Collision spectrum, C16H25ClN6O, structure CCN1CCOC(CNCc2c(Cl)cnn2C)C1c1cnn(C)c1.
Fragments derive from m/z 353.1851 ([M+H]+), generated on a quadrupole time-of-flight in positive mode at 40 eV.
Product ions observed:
TALL [>30%]: 125.072 [C6H9N2O+] 129.022 [C5H6ClN2+] 196.145 [C10H18N3O+]
MEDIUM [5-30%]: 72.082 [C4H10N+] 109.077 [C6H9N2+]
SHORT [<5%]: 95.061 [C5H7N2+] 96.068 [C5H8N2+] 158.049 [C6H9ClN3+]
CCS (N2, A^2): 178.6
